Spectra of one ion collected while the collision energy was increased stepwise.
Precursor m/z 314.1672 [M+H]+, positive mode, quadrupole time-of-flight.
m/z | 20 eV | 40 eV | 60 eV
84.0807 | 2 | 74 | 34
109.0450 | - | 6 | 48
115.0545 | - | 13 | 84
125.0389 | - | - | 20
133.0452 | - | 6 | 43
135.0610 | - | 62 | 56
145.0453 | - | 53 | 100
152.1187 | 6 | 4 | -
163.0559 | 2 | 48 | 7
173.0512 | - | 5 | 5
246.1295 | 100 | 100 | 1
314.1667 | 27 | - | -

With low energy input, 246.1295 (C15H17FNO+) is the prominent product ion; with high energy input, 145.0453 (C10H6F+) is.
{"formula": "C18H20FN3O", "smiles": "O=C(C1CC1c1cccc(F)c1)N1CCCC1Cn1cccn1", "name": "1-({1-[2-(3-fluorophenyl)cyclopropanecarbonyl]pyrrolidin-2-yl}methyl)-1H-pyrazole"}
